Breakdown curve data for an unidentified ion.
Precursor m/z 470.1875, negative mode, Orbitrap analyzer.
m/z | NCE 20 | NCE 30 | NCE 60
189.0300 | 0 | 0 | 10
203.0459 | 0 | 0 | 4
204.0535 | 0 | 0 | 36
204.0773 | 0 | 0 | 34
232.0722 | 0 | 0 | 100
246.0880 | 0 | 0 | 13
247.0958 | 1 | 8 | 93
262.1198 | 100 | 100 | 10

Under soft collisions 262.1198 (C13H16N3O3-) leads; under hard collisions 232.0722 (C11H10N3O3-) leads.
Adduct	[M-H]-
Fragments	262.1198 C13H16N3O3-, 246.0880 C12H12N3O3-, 232.0722 C11H10N3O3-, 189.0300 C9H5N2O3-
Formula	C23H29N5O4S
Smiles	N1(CCNC(=O)N(CC)Cc2nc3cc(OC)c(OC)cc3c(=O)[nH]2)CCc2sccc2C1
